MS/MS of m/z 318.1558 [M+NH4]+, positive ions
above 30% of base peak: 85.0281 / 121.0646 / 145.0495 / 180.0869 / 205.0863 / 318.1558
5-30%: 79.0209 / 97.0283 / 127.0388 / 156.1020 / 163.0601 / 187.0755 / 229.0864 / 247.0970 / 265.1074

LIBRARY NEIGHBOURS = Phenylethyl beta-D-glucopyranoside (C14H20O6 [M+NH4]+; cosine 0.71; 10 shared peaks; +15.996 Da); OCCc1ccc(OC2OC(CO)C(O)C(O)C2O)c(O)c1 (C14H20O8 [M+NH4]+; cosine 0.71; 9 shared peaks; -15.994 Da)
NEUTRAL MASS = 300.1209
FORMULA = C14H20O7
FRAGMENTS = 205.0863 C12H13O3+, 163.0601 C6H11O5+, 145.0495 C6H9O4+, 121.0646 C8H9O+, 85.0281 C4H5O2+
CLASS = Carbohydrates and carbohydrate conjugates
SMILES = OCCc1ccc(OC2OC(CO)C(O)C(O)C2O)cc1
NAME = Icariside D2
INSTRUMENT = Orbitrap ID-X
COLLISION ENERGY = NCE 15%
